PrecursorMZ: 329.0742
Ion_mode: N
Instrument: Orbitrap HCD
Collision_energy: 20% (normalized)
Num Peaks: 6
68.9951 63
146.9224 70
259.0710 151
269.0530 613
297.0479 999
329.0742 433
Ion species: [M-H]-. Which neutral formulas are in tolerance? C12H18N4O3S2 (-1.7 ppm), C14H13F3N2O4 (-3.8 ppm), C10H9F3N8O2 (+4.3 ppm), C17H15ClF4 (+5.0 ppm); 43 CHNOPSFCl formulas within 5 ppm. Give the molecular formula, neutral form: C14H13F3N2O4. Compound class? Pyrazoles. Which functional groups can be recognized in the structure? ester, alcohol, methoxy, benzene ring, pyrazole, trifluoromethyl. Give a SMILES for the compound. COC(=O)C(O)(c1c(C)[nH]n(-c2ccccc2)c1=O)C(F)(F)F.
